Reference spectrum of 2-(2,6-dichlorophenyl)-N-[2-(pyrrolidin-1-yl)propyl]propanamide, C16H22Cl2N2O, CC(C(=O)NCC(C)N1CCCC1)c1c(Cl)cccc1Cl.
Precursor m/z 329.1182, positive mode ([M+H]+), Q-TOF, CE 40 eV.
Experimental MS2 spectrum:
172.992 999
258.045 150
137.016 89
112.112 48
CCS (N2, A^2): 174.2
